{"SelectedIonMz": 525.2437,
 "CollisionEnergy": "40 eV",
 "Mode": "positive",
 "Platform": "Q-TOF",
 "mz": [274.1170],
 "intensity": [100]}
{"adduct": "[2M+Na]+", "formula": "C12H17N3O3"}
